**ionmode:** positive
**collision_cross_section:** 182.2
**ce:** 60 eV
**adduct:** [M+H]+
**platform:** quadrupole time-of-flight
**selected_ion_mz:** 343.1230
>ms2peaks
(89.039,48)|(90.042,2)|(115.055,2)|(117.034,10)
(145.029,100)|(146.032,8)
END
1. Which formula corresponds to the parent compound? C17H18N4O2S
2. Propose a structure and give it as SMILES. C(C)c1nsc(N2CCN(C(=O)c3coc4ccccc34)CC2)n1
